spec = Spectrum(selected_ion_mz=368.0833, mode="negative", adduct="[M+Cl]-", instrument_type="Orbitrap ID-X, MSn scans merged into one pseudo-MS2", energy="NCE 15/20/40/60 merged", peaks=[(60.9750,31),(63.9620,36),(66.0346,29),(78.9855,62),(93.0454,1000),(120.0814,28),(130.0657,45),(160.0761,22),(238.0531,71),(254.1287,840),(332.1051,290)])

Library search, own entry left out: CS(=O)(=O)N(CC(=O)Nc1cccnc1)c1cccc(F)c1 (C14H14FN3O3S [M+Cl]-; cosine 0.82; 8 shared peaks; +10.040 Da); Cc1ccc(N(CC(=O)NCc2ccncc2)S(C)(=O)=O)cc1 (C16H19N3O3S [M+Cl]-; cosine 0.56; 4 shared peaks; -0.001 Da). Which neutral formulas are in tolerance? C10H20N7O2PS (+0.7 ppm), C16H19N3O3S (-2.4 ppm), C9H24N3O6PS (+4.7 ppm), C12H22ClF2NO5 (-4.7 ppm), C14H18F3N3OS (+4.9 ppm); 35 CHNOPSFCl formulas within 5 ppm. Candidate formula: C16H19N3O3S. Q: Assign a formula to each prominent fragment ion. 332.1051 C16H18N3O3S-; 254.1287 C15H16N3O-; 238.0531 C11H12NO3S-; 93.0454 C5H5N2-; 78.9855 CH3O2S-. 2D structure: Cc1ccc(C)c(N(CC(=O)Nc2cccnc2)S(C)(=O)=O)c1.
